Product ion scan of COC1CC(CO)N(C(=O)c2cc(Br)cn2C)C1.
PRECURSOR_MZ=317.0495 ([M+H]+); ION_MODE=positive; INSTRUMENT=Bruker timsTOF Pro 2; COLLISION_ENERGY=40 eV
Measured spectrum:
mz,intensity,formula
185.9554,999,C6H5BrNO+
157.9605,158,C5H5BrN+
130.9499,50,
114.0923,33,C6H12NO+
82.0664,22,C5H8N+
79.0422,30,C5H5N+
Collision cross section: 163.1
